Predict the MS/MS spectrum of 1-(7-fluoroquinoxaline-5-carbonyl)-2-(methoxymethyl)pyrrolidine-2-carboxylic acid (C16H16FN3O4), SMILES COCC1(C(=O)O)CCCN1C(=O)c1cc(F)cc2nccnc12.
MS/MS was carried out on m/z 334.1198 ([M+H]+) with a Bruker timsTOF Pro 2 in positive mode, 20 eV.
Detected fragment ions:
mz,intensity,formula
114.092,32,C6H12NO+
175.031,42,C9H4FN2O+
256.089,3,C14H11FN3O+
288.115,100,C15H15FN3O2+
302.094,24,C15H13FN3O3+
334.121,3,C16H17FN3O4+
Ion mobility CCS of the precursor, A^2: 170.3
